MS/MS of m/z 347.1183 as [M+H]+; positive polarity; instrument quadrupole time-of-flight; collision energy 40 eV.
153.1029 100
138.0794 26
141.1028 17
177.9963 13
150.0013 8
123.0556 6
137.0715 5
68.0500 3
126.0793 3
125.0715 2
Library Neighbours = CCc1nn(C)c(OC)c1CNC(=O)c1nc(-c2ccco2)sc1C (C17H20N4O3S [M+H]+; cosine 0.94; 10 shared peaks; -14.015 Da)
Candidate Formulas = C12H21ClF2N2O5 (+0.9 ppm), C15H26Cl2F2S (+2.9 ppm), C16H18N4O3S (+3.1 ppm), C13H28ClO4PS (-7.0 ppm); 89 CHNOPSFCl formulas within 10 ppm
Formula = C16H18N4O3S
Fragments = 177.9963 C8H4NO2S+; 153.1029 C8H13N2O+; 150.0013 C7H4NOS+; 141.1028 C7H13N2O+; 138.0794 C7H10N2O+
Smiles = CCc1nn(C)c(OC)c1CNC(=O)c1cnc(-c2ccco2)s1
